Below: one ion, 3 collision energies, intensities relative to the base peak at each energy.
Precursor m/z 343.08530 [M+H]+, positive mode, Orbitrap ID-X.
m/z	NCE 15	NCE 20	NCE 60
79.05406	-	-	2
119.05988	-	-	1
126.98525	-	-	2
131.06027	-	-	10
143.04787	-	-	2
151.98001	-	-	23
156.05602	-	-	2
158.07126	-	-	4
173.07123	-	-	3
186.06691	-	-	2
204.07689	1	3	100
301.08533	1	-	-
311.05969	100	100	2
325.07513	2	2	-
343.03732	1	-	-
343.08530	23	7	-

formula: C16H14N4O3S
smiles: COC(=O)c1sccc1NC(=O)c1ncn(-c2ccc(C)cc2)n1
